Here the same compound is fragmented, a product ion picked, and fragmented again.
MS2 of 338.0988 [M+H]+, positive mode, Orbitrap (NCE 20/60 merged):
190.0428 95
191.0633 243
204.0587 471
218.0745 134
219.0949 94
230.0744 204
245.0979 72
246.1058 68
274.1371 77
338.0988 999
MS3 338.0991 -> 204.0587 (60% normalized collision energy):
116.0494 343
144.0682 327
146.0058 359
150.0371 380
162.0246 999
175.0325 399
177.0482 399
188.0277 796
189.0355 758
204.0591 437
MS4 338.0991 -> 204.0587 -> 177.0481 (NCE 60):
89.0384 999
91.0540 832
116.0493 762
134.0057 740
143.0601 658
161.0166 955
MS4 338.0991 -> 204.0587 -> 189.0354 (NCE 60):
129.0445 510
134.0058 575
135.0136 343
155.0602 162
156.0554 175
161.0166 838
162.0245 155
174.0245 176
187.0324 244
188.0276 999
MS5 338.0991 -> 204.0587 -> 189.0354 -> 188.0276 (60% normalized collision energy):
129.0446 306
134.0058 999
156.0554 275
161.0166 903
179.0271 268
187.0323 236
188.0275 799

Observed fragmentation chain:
C15H20N3O2S2+ -(C5H10O2S)-> C10H10N3S+ -(CHN)-> C9H9N2S+
C15H20N3O2S2+ -(C5H10O2S)-> C10H10N3S+ -(CH3)-> C9H7N3S+ -(H)-> C9H6N3S+
Deduce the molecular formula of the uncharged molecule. C15H19N3O2S2. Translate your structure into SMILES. CC1(C)CN(c2ncnc3sc4c(c23)CCC4)CCS1(=O)=O.
